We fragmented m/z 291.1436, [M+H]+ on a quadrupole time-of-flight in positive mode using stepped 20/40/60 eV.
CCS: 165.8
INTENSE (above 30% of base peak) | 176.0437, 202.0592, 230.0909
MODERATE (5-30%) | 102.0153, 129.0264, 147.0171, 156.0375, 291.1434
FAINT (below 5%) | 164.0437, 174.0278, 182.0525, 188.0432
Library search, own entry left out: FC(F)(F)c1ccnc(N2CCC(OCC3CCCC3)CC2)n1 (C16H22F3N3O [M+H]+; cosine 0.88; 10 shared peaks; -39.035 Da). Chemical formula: C12H17F3N4O. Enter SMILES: n1c(C(F)(F)F)ccnc1N1CCC(NCCO)CC1. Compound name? 2-({1-[4-(trifluoromethyl)pyrimidin-2-yl]piperidin-4-yl}amino)ethan-1-ol.
